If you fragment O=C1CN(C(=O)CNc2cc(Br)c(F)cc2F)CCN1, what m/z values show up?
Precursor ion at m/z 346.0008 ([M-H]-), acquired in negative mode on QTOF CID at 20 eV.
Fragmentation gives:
78.919:10 163.032:6 205.942:19 213.932:5 239.947:62 242.958:100 245.937:79 262.964:46 282.990:9 283.985:5 325.995:85 346.001:19
